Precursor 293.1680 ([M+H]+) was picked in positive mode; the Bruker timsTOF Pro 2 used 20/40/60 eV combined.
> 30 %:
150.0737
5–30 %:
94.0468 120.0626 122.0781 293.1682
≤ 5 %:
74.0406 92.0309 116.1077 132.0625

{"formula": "C13H22F2N2O3", "smiles": "FC(F)CN1CCOCC1C(=O)NCC1CCCCO1"}
